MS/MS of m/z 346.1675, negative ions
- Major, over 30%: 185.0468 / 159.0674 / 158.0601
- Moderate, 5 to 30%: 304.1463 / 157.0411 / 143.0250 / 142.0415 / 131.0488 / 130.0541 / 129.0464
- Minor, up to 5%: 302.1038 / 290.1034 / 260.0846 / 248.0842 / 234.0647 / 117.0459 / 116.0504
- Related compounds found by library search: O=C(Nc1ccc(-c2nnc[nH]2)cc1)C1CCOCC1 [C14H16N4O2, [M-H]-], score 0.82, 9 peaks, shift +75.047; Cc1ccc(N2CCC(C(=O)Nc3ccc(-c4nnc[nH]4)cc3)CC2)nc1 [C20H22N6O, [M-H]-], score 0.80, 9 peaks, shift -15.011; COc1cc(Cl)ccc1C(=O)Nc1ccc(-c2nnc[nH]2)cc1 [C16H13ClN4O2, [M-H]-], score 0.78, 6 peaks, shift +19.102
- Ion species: [M-H]-
- What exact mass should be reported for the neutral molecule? 347.1746
- Formula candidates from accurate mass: C20H21N5O (+0.5 ppm), C12H22F5N5O (+0.9 ppm), C20H29NS2 (+1.8 ppm), C11H28Cl2FN7 (-5.6 ppm); 39 CHNOPSFCl formulas within 10 ppm
- What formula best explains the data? C20H21N5O
- Suggested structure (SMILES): O=C(Nc1ccc(-c2nnc[nH]2)cc1)c1ccc(N2CCCCC2)cc1
- MS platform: Bruker timsTOF Pro 2
- Which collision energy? 60 eV
- Collision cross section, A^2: 197.3
